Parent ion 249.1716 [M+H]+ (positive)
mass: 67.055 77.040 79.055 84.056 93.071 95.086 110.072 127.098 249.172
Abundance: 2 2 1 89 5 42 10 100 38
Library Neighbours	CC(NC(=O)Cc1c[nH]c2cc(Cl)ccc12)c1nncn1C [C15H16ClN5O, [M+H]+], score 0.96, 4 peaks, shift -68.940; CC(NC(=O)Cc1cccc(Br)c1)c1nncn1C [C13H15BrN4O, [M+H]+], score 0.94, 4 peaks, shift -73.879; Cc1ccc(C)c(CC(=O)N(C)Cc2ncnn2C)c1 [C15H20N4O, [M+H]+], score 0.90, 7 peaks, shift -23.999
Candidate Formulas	C10H21FN4O2 (-2.1 ppm), C13H20N4O (+2.5 ppm), C11H25N2O2P (-4.2 ppm), C12H25ClN2O (-4.9 ppm), C12H24O5 (+7.9 ppm); 6 CHNOPSFCl formulas within 10 ppm
Formula	C13H20N4O
Fragments	127.098 C5H11N4+; 95.086 C7H11+; 84.056 C3H6N3+
Name	(1R,6R)-6-methyl-N-[1-(4-methyl-4H-1,2,4-triazol-3-yl)ethyl]cyclohex-3-ene-1-carboxamide
Smiles	CC(NC(=O)C1CC=CCC1C)c1nncn1C
Instrument	Bruker timsTOF Pro 2
Collision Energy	20/40/60 eV combined
Ccs	160.2
